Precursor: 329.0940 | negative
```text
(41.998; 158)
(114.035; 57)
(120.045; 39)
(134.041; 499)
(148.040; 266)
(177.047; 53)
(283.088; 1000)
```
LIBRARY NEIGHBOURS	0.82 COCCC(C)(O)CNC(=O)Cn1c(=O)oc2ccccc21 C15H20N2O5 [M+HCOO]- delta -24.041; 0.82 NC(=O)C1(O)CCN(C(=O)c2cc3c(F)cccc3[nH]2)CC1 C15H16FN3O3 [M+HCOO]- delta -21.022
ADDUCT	[M+HCOO]-
FORMULA	C16H13FN2O2
DIAGNOSTIC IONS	41.998 = cyanate
RDBE	11
SMILES	O=C(NCc1cccc(O)c1)c1cc2cc(F)ccc2[nH]1
INSTRUMENT	Orbitrap ID-X, MSn scans merged into one pseudo-MS2
COLLISION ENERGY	merged NCE 15/20/40/60
